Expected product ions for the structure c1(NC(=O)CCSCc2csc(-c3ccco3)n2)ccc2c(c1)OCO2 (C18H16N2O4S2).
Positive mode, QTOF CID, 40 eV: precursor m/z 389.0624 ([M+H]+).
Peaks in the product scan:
70.9952 | 6 = C3H3S+ / 164.0172 | 100 = C8H6NOS+ / 166.0140 | 6 / 174.0556 | 4 = C10H8NO2+ / 192.0657 | 7 = C10H10NO3+ / 198.0047 | 13 = C8H8NOS2+
